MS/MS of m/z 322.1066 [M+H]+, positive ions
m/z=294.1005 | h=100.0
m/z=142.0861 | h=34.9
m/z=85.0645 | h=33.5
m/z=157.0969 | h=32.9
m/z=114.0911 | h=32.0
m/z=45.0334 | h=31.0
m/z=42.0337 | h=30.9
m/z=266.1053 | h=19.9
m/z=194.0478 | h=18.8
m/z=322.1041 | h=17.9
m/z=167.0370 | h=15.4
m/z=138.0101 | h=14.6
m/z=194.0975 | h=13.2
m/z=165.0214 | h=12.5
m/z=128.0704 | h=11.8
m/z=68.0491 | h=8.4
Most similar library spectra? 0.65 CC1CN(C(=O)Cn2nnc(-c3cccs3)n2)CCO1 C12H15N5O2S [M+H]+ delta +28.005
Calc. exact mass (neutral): 321.0993
Give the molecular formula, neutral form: C14H16ClN5O2
Report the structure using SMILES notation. COC1(C)CN(C(=O)Cn2nnc(-c3ccc(Cl)cc3)n2)C1
Instrument: Orbitrap ID-X
Collision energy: merged NCE 15/20/60
